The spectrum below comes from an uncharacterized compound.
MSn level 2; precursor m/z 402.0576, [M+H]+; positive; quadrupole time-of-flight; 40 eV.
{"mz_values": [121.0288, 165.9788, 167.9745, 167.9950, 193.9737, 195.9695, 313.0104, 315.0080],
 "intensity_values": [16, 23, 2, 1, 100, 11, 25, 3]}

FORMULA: C18H15N3O4S2
GROUPS: carboxylic acid, amide, benzene ring, thiophene, thiazole
SMILES: O=C(O)CCNC(=O)c1ccc(NC(=O)c2cnc(-c3ccsc3)s2)cc1
